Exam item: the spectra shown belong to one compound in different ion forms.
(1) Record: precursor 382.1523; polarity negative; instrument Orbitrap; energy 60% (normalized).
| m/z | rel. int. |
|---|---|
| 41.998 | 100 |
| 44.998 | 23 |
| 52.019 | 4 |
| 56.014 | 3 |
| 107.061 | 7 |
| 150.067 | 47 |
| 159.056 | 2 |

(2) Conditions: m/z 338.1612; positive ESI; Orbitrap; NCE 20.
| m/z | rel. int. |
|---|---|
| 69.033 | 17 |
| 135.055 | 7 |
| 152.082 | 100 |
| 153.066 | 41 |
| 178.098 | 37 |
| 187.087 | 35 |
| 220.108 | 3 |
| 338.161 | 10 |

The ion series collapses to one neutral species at 337.1541 from 382.1523 as [M+HCOO]-; 337.1539 from 338.1612 as [M+H]+.
Which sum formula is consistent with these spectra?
C18H19N5O2
Major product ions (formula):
from the [M+HCOO]- precursor, 150.067 C7H8N3O-; 107.061 C6H7N2-; 52.019 C3H2N-; 41.998 CNO-
Inferred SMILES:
C(=O)(NC(C)Cc1nc(-c2ccccc2)no1)c1n[nH]c2c1CCC2
